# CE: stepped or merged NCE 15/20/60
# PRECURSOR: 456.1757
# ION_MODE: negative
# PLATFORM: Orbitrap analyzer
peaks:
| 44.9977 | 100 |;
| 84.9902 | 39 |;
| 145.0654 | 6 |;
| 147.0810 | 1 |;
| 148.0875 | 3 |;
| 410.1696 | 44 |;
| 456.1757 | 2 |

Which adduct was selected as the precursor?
[M+HCOO]-
Neutral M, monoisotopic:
411.1770
Formulas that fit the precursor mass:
C21H28F2NO3P (0.0 ppm), C20H24F3N3O3 (+1.3 ppm), C19H29ClF3NO3 (-3.2 ppm); 55 CHNOPSFCl formulas within 5 ppm
Top-ranked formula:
C20H24F3N3O3
The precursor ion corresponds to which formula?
C21H25F3N3O5-
Note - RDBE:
9
Groups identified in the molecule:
amide, benzene ring, pyrazole, trifluoromethyl
Can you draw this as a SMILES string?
Cc1c(CCC(=O)NC2(c3cccc(OC(F)(F)F)c3)CCOCC2)cnn1C
